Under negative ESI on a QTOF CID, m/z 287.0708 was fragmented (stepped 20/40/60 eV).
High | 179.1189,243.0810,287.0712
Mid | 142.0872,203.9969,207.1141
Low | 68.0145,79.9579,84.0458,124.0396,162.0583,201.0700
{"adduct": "[M-H]-", "neutral_mass": "288.0780", "precursor_ion": "C11H15N2O5S-", "formula": "C11H16N2O5S", "rdbe": "5", "groups": "carboxylic acid, sulfonamide, piperidine", "smiles": "O=C(O)CC1CCCCN1S(=O)(=O)Cc1ccon1", "name": "2-{1-[(1,2-oxazol-3-yl)methanesulfonyl]piperidin-2-yl}acetic acid"}
